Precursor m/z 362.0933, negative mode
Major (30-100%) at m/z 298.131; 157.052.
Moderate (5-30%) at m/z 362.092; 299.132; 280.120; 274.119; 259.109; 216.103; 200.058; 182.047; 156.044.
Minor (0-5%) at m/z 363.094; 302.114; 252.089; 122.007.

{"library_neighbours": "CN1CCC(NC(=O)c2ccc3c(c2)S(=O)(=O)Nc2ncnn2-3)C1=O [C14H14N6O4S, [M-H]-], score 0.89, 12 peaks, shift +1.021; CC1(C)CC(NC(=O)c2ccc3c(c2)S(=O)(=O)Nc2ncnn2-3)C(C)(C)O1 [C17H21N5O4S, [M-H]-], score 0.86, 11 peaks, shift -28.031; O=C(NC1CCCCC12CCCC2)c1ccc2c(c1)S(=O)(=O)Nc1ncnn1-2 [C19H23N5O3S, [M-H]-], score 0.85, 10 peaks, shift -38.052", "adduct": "[M-H]-", "formula": "C15H17N5O4S", "fragments": "298.131 C15H16N5O2-; 280.120 C15H14N5O-; 200.058 C9H6N5O-; 182.047 C9H4N5-; 157.052 C8H5N4-", "smiles": "O=C(NC1CCCCC1O)c1ccc2c(c1)S(=O)(=O)Nc1ncnn1-2", "instrument": "Bruker timsTOF Pro 2", "collision_energy": "40 eV", "ccs": "186.8"}
